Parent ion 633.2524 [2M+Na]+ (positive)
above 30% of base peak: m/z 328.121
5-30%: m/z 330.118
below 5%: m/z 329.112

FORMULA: C14H19N5OS
PRECURSOR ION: C28H38N10NaO2S2+
FRAGMENTS: 328.121 C14H19N5NaOS+
INSTRUMENT: Bruker timsTOF Pro 2
COLLISION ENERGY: 20 eV
CCS: 243.3
